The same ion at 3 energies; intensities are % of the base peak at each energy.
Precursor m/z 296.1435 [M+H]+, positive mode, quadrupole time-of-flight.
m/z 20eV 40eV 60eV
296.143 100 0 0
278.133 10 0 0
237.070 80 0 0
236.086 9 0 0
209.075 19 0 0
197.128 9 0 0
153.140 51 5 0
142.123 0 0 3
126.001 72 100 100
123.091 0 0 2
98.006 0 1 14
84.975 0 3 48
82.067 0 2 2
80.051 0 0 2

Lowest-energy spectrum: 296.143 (C14H22N3O2S+) on top. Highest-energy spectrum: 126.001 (C5H4NOS+) on top.
Fragment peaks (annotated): 278.133 C14H20N3OS+, 237.070 C11H13N2O2S+, 209.075 C10H13N2OS+, 153.140 C9H17N2+, 126.001 C5H4NOS+, 98.006 C4H4NS+
Deduce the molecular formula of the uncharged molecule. C14H21N3O2S
What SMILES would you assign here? CCCNC(=O)C1CCCN(C(=O)c2csnc2C)C1
